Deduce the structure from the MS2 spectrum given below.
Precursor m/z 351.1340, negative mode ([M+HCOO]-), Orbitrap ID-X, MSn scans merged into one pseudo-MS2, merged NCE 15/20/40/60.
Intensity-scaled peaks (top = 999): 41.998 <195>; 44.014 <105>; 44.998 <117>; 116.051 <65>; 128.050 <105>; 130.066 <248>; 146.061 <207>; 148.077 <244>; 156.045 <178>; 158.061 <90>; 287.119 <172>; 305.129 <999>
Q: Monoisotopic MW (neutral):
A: 306.1368
Q: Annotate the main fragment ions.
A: 305.129 C19H17N2O2-, 148.077 C9H10NO-, 146.061 C9H8NO-, 130.066 C9H8N-, 41.998 CNO-
Q: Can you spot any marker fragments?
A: 41.998 = cyanate
Q: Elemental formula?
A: C19H18N2O2
Q: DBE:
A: 12
Q: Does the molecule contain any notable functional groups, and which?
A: amide, alcohol, benzene ring, indole
Q: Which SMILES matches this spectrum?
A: O=C(Cc1c[nH]c2ccccc12)NC1c2ccccc2CC1O
Q: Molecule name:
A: N-[(1R,2S)-2-hydroxy-2,3-dihydro-1H-inden-1-yl]-2-(1H-indol-3-yl)acetamide
